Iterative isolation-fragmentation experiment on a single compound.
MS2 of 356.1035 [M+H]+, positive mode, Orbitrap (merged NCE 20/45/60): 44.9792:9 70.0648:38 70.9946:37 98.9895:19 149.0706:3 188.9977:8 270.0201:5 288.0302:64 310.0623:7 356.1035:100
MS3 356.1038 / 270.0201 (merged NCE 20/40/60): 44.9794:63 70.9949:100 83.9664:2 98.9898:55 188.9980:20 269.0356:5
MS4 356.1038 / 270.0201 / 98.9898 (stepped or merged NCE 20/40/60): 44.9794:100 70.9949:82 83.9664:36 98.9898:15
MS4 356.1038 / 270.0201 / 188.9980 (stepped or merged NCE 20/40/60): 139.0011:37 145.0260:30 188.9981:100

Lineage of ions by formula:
C16H17F3N3OS+, minus C4H10N2 gives C12H7F3NOS+
{"formula": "C16H16F3N3OS", "smiles": "Cc1sc(-c2ccc(C(F)(F)F)cc2)nc1C(=O)N1CCC(N)C1"}
